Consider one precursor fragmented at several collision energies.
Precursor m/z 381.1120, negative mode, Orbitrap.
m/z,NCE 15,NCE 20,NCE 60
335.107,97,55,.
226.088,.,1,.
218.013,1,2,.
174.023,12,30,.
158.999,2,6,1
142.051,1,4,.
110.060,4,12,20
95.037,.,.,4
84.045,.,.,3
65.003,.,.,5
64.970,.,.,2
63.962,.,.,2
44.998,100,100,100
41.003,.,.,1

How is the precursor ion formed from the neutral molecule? [M+HCOO]-. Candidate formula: C16H20N2O4S. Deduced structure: c1(S(=O)(=O)N(C)C)ccc(C(=O)NCCCc2ccccc2)o1.
